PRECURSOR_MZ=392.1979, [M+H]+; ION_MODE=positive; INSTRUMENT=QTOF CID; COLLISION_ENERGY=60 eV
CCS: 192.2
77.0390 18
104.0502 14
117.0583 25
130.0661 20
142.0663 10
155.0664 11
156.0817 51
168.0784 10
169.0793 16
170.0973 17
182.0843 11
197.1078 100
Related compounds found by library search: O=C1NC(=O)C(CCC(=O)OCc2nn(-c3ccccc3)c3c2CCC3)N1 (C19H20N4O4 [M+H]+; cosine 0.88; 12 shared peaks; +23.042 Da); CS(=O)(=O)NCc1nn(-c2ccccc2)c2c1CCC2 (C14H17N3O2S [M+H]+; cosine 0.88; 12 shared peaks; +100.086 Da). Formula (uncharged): C23H25N3O3. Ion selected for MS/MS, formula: C23H26N3O3+. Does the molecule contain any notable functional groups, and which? amide, methoxy, benzene ring, pyrazole. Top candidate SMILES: COc1cccc(C(=O)N(C)C)c1OCc1nn(-c2ccccc2)c2c1CCC2. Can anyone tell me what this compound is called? 3-methoxy-N,N-dimethyl-2-({1-phenyl-1H,4H,5H,6H-cyclopenta[c]pyrazol-3-yl}methoxy)benzamide.
